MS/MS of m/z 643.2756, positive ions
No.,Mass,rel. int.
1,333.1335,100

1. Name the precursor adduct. [2M+Na]+
2. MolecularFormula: C17H18N4O2
3. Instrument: Bruker timsTOF Pro 2
4. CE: 40 eV
5. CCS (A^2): 238.9
